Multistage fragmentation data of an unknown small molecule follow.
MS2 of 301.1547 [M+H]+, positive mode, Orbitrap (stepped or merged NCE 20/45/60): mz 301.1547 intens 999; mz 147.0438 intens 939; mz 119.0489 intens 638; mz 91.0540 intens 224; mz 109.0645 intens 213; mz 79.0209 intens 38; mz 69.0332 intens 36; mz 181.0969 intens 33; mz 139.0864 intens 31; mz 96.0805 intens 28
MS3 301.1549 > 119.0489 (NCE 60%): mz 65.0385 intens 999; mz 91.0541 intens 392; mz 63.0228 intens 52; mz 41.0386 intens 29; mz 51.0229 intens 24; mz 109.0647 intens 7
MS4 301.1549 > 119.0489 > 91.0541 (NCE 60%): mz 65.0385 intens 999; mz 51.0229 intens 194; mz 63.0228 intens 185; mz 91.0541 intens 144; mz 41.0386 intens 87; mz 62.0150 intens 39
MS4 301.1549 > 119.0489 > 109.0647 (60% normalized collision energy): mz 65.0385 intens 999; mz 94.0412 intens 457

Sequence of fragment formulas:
C17H21N2O3+ -(C9H14N2O2)-> C8H7O+ -(CO)-> C7H7+
Which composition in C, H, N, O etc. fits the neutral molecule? C17H20N2O3
Which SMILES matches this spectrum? C1(=O)CC2(CCN(C(=O)c3ccc4c(c3)COC4)CC2)CN1
